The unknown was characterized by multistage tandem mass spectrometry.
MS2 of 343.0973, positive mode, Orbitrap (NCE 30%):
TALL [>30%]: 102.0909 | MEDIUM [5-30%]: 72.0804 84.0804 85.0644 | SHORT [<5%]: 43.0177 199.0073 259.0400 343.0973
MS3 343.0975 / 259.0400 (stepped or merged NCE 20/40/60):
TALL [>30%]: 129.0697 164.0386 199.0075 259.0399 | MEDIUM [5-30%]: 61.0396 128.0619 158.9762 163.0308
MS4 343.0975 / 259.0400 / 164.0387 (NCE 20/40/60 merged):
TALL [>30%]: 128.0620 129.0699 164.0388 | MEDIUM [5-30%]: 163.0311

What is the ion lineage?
C16H21Cl2N2O2+, minus C5H8O gives C11H13Cl2N2O+, minus CH4ClN2O gives C10H9Cl+
Question: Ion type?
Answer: [M+H]+
Question: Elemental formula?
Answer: C16H20Cl2N2O2
Question: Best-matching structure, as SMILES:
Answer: CC1OCCC1NC(=O)NC1CC(c2ccc(Cl)c(Cl)c2)C1
